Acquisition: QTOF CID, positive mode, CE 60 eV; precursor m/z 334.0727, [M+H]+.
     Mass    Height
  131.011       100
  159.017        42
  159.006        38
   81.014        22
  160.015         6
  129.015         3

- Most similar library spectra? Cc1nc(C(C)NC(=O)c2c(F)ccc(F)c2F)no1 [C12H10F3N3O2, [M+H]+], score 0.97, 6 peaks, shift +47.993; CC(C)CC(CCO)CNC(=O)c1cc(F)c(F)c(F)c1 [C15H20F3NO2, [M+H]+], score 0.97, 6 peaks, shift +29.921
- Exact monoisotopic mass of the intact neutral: 333.0646
- Formula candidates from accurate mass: C14H14F3NO3S (+2.3 ppm), C9H15N7O3S2 (-7.1 ppm), C7H15ClF2N7O2P (-8.2 ppm), C12H14ClF2N5S (+8.3 ppm), C20H12FNOS (+9.2 ppm); 84 CHNOPSFCl formulas within 10 ppm
- Composition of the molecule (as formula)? C14H14F3NO3S
- Precursor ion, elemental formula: C14H15F3NO3S+
- In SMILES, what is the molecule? O=C(c1cc(F)c(F)c(F)c1)N(C1CC1)C1CCS(=O)(=O)C1
